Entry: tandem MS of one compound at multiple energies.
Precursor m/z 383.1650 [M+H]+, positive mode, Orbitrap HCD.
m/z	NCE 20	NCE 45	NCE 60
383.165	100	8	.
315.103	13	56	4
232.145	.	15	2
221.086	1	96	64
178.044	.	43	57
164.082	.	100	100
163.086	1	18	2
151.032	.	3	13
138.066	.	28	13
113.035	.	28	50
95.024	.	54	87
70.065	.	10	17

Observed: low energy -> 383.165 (C19H23N6OS+) base peak; high energy -> 164.082 (C8H10N3O+) base peak.
- Fragment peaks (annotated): 315.103 C14H15N6OS+, 232.145 C13H18N3O+, 221.086 C10H13N4S+, 178.044 C8H8N3S+, 164.082 C8H10N3O+, 163.086 C9H11N2O+, 138.066 C6H8N3O+, 95.024 C4H3N2O+
- So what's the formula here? C19H22N6OS
- Connectivity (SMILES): O=C(c1ccnn1C1CCCC1)N1CCN(c2ncnc3ccsc23)CC1
